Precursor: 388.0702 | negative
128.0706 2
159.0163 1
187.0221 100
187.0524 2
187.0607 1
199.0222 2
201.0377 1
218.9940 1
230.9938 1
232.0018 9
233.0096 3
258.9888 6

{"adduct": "[M-H]-", "candidate_formulas": "C10H20ClN5O7S (+0.7 ppm), C21H21Cl2NS (+0.8 ppm), C14H14F3N5O3S (+1.4 ppm), C15H19NO9S (-1.5 ppm); 84 CHNOPSFCl formulas within 5 ppm", "formula": "C14H14F3N5O3S", "rdbe": "9", "class": "Triazolopyridazines", "groups": "carboxylic acid, amide, thioether, piperidine, trifluoromethyl", "smiles": "O=C(O)C1CCN(C(=O)CSc2ccc3nnc(C(F)(F)F)n3n2)CC1", "instrument": "Orbitrap ID-X", "collision_energy": "NCE 30"}
